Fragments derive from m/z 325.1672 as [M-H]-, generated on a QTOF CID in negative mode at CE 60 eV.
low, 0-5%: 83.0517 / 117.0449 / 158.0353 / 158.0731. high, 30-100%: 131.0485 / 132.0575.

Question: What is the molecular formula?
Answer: C18H22N4O2
Question: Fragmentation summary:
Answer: 158.0353 C8H4N3O-; 132.0575 C7H6N3-; 117.0449 C7H5N2-
Question: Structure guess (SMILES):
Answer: CCCn1c(NC(=O)CCc2c(C)noc2C)nc2ccccc21
